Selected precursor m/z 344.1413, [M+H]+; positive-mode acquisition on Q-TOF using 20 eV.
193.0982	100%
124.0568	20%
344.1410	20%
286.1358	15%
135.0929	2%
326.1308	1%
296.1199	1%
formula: C18H18FN3O3
fragments: 286.1358 C16H17FN3O+, 124.0568 C7H7FN+
rdbe: 11
smiles: O=C(CO)Nc1cccc(NC2CCN(c3ccccc3F)C2=O)c1
name: N-(3-{[1-(2-fluorophenyl)-2-oxopyrrolidin-3-yl]amino}phenyl)-2-hydroxyacetamide
